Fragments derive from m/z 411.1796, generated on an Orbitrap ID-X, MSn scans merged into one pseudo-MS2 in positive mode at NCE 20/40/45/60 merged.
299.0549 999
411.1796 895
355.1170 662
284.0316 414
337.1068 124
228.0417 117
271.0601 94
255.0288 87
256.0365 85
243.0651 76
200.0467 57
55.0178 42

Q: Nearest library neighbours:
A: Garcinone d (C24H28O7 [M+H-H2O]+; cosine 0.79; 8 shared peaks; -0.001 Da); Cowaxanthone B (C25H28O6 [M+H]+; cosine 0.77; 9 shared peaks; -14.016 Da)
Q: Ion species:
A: [M+H]+
Q: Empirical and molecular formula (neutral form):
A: C24H26O6
Q: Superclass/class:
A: Organoheterocyclic compounds > Benzopyrans
Q: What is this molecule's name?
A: 3-isomangostin
Q: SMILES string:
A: COc1c(O)cc2oc3cc4c(c(O)c3c(=O)c2c1CC=C(C)C)CCC(C)(C)O4
Q: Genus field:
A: Garcinia
